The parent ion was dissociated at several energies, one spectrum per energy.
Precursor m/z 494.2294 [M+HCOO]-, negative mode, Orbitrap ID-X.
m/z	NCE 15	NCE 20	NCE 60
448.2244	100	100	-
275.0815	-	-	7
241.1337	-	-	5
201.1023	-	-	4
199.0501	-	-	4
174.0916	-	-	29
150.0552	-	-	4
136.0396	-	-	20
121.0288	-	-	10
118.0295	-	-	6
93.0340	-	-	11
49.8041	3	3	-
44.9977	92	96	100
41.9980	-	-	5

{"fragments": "448.2244 C26H30N3O4-; 174.0916 C11H12NO-; 136.0396 C7H6NO2-; 93.0340 C6H5O-", "formula": "C26H31N3O4", "smiles": "CCC(=O)Nc1ccc2c(c1)CN(C(=O)c1ccccc1OC)C(C(=O)N1CCCCC1)C2", "name": "N-[2-(2-METHOXYBENZOYL)-3-(PIPERIDINE-1-CARBONYL)-1,2,3,4-TETRAHYDROISOQUINOLIN-7-YL]PROPANAMIDE"}
